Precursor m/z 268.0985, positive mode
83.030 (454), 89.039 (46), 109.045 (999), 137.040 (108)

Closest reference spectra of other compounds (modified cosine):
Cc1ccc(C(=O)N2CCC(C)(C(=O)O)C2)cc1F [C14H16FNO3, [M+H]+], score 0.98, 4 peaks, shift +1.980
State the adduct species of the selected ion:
[M+H]+
Candidate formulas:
C13H14FNO4 (+2.0 ppm), C11H16F3NOS (+2.8 ppm), C9H19ClN3O2P (+3.3 ppm); 20 CHNOPSFCl formulas within 10 ppm
Write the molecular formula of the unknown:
C13H14FNO4
Which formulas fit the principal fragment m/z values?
137.040 C8H6FO+; 109.045 C7H6F+; 89.039 C7H5+
Hallmark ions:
109.045 = fluorobenzyl
Index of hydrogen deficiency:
7
Enter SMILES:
Cc1cc(C(=O)N2CCOCC2C(=O)O)ccc1F
Annotated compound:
4-(4-fluoro-3-methylbenzoyl)morpholine-3-carboxylic acid
Instrument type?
Bruker timsTOF Pro 2
CE:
60 eV
CCS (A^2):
157.6
